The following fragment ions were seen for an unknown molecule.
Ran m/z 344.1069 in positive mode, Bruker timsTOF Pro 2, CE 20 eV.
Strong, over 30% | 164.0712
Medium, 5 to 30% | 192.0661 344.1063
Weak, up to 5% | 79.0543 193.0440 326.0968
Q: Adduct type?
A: [M+H]+
Q: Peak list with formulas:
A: 192.0661 C10H10NO3+; 164.0712 C9H10NO2+; 79.0543 C6H7+
Q: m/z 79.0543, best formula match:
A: C6H7+
Q: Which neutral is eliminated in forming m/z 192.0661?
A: C7H8N2S
Q: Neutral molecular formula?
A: C17H17N3O3S
Q: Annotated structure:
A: Cc1sc(NC(=O)CN2C(=O)C3CC=CCC3C2=O)c(C#N)c1C
Q: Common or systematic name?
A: N-(3-cyano-4,5-dimethylthiophen-2-yl)-2-(1,3-dioxo-2,3,3a,4,7,7a-hexahydro-1H-isoindol-2-yl)acetamide
